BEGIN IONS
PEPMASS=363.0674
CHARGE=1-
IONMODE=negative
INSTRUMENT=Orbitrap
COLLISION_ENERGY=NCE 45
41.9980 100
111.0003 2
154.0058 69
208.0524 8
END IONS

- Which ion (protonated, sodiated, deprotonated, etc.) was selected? [M-H]-
- Based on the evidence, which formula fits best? C18H18Cl2N2O2
- Report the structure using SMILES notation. O=C(NCCCCNC(=O)c1cccc(Cl)c1)c1cccc(Cl)c1
